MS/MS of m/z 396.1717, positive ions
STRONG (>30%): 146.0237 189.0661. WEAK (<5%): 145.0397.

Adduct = [M+H]+
Candidate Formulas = C22H22FN3O3 (-0.2 ppm), C15H22FN9OS (-2.0 ppm), C19H29ClF3NS (-4.3 ppm); 49 CHNOPSFCl formulas within 5 ppm
Formula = C22H22FN3O3
Class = Carbonyl compounds
Smiles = O=C(c1ccc(F)cc1)C1CCN(CCn2c(=O)[nH]c3ccccc3c2=O)CC1
Name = Ketanserin
Instrument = Orbitrap ID-X
Collision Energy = NCE 60
